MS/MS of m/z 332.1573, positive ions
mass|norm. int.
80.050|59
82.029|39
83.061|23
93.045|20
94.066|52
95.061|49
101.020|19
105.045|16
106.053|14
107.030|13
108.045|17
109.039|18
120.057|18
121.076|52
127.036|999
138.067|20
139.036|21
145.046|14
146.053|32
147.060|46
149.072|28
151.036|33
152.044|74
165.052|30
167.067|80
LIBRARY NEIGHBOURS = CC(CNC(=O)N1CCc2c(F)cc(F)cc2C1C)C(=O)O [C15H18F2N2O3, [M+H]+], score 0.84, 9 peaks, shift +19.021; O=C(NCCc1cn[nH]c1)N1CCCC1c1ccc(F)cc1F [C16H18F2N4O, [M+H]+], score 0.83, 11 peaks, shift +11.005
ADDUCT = [M+H]+
CANDIDATE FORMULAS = C18H19F2N3O (+1.2 ppm), C13H17N9O2 (-1.5 ppm), C8H17F4N9O (+2.4 ppm), C18H22FN3S (-5.5 ppm); 43 CHNOPSFCl formulas within 10 ppm
FORMULA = C18H19F2N3O
FRAGMENTS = 167.067 C10H9F2+; 165.052 C10H7F2+; 152.044 C9H6F2+; 151.036 C9H5F2+; 147.060 C10H8F+; 127.036 C7H5F2+; 121.076 C7H9N2+; 82.029 C4H4NO+
GROUPS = amide; benzene ring; pyrazole; aryl fluoride
SMILES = Cn1cc(C(=O)NC2CCCc3c(F)cc(F)cc32)c(C2CC2)n1
INSTRUMENT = Bruker timsTOF Pro 2
COLLISION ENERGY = 60 eV
CCS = 184.1
